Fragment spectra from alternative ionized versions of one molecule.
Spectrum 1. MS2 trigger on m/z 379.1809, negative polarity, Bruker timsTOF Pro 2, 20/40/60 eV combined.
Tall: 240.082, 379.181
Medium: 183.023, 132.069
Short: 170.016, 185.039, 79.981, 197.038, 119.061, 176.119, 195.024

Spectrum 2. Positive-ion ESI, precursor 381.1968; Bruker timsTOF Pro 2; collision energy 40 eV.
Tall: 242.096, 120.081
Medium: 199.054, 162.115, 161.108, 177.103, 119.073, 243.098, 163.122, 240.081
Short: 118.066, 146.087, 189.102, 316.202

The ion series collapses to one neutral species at 380.1882 from 379.1809 as [M-H]-, 380.1895 from 381.1968 as [M+H]+.
- Neutral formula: C18H28N4O3S
- Assign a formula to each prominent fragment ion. from the [M+H]+ precursor, 177.103 C10H13N2O+; 162.115 C10H14N2+; 161.108 C10H13N2+; 120.081 C8H10N+; 119.073 C8H9N+
- What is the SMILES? S(N)(=O)(=O)c1ccc(N2CCN(C(=O)NC3CCCC3(C)C)CC2)cc1
